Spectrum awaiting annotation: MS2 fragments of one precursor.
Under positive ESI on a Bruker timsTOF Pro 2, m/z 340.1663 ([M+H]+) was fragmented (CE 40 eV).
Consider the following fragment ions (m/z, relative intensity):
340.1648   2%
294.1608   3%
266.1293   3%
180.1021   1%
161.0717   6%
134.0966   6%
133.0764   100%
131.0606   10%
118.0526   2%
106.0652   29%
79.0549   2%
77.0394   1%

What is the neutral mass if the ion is [M+H]+? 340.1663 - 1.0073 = 339.1590 Da.
Considering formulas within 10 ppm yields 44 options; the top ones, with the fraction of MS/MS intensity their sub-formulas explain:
C19H21N3O3 +2.2 ppm, 100%
C17H26NO4P -2.7 ppm, 100%
C13H22N7O2P +5.2 ppm, 100%
C12H18FN9O2 +6.7 ppm, 100%
Both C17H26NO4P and C19H21N3O3 rationalize the MS/MS pattern to the same extent, and the correct formula is C19H21N3O3 (+2.2 ppm, RDBE 11).
Explaining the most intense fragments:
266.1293 C16H16N3O+, loss of C3H6O2 (methyl acetate or propionic acid)
161.0717 C9H9N2O+, loss of C10H13NO2
134.0966 C9H12N+, loss of C10H10N2O3
133.0764 C8H9N2+, loss of C11H13NO3
131.0606 C8H7N2+, loss of C11H15NO3
106.0652 C7H8N+, loss of C12H14N2O3
Fragment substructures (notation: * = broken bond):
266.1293 *Cc1ccc(NC(=O)C2CCc3ncncc3C2)cc1
161.0717 *C(=O)C1CCc2ncncc2C1
134.0966 *Nc1ccc(CC(*)C)cc1
133.0764 *C1CCc2ncncc2C1
Result: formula C19H21N3O3, SMILES CC(Cc1ccc(NC(=O)C2CCc3ncncc3C2)cc1)C(=O)O
